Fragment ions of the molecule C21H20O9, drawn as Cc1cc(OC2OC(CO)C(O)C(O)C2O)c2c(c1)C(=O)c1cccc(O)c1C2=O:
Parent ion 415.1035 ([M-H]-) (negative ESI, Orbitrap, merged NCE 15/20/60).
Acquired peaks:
295.0597 : 11 C17H11O5- | 277.0494 : 13 C17H9O4- | 267.0651 : 3 C16H11O4- | 266.0574 : 3 C16H10O4- | 253.0494 : 100 C15H9O4- | 249.0548 : 3 C16H9O3- | 239.0705 : 4 C15H11O3- | 225.0548 : 27 C14H9O3- | 221.0600 : 3 C15H9O2- | 113.0241 : 3 C5H5O3-
